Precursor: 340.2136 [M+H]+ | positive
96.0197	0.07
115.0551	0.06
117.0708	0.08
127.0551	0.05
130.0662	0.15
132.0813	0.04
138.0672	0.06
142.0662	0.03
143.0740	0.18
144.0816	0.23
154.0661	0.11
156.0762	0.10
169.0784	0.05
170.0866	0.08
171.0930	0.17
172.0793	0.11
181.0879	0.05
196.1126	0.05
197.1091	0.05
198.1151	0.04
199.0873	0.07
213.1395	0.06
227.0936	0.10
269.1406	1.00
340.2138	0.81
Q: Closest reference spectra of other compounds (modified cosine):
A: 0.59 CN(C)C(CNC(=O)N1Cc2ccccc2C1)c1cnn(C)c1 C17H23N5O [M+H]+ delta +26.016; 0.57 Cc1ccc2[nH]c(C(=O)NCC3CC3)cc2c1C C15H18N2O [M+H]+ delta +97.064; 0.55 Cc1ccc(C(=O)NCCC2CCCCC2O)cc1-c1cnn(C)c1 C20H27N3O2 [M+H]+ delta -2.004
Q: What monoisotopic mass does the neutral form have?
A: 339.2059
Q: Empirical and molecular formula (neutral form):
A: C19H25N5O
Q: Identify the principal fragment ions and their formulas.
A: 269.1406 C15H17N4O+, 144.0816 C10H10N+, 143.0740 C10H9N+
Q: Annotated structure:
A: O=C(c1cn(C(C)C)nn1)N1CCc2c(CN3CCCC3)cccc21
Q: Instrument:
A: Bruker timsTOF Pro 2
Q: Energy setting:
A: 20/40/60 eV combined
Q: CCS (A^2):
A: 194.3
